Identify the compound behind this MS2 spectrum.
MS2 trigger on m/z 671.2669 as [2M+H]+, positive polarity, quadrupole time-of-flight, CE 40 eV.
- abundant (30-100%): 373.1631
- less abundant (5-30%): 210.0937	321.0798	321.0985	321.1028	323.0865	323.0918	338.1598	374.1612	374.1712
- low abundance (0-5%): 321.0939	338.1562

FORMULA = C16H21N3O3S
SMILES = Cc1noc(C(NC(=O)C(C)c2ccsc2)C2CCOCC2)n1
